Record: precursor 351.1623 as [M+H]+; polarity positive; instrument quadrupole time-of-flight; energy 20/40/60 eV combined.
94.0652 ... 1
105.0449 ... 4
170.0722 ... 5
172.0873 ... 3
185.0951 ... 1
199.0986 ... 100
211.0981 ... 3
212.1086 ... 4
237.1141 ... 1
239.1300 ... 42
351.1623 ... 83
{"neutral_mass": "350.1543", "candidate_formulas": "C13H25F3O7 (-0.6 ppm), C20H19FN4O (+2.1 ppm), C12H26N6O2S2 (-2.4 ppm), C12H23F5N4S (-3.8 ppm), C9H25ClF2N8S (-8.4 ppm); 63 CHNOPSFCl formulas within 10 ppm", "formula": "C20H19FN4O", "fragments": "211.0981 C12H11N4+; 172.0873 C10H10N3+; 105.0449 C6H5N2+", "groups": "benzene ring; pyridine; pyrrolidine; pyrimidine; aryl fluoride", "smiles": "Cc1cc(N2CCC(Oc3cccc(F)c3)C2)nc(-c2cccnc2)n1"}
